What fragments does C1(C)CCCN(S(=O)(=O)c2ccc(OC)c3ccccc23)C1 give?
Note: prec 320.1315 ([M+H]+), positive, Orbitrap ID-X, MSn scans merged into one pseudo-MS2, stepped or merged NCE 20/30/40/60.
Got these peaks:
high: [173.060,221.027 [C11H9O3S+],175.075,145.065 [C10H9O+],102.046,130.041,157.065 [C11H9O+]]
mid: [320.131 [C17H22NO3S+],114.046 [C9H6+],91.054,160.052,115.054 [C9H7+],142.041 [C10H6O+],98.096 [C6H12N+],155.060,117.070 [C9H9+],128.062 [C10H8+],131.049,76.031,127.054 [C10H7+]]
